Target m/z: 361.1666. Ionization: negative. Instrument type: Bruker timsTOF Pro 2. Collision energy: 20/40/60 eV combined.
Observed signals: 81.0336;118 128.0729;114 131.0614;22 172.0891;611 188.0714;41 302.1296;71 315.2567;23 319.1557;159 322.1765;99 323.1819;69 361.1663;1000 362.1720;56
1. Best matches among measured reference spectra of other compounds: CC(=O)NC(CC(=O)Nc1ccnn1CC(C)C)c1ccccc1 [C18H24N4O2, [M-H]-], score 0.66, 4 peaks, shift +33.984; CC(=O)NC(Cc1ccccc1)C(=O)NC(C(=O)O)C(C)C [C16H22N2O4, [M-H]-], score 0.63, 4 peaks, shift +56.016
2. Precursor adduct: [M-H]-
3. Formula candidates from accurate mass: C21H22N4O2 (-1.1 ppm), C14H28F2O8 (-3.7 ppm), C11H25F3N6O2S (+7.4 ppm); 63 CHNOPSFCl formulas within 10 ppm
4. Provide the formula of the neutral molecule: C21H22N4O2
5. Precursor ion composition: C21H21N4O2-
6. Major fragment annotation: 319.1557 C19H19N4O-, 302.1296 C19H16N3O-, 188.0714 C11H10NO2-, 172.0891 C10H10N3-
7. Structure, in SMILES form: CC(=O)NC(CC(=O)Nc1ccnn1Cc1ccccc1)c1ccccc1
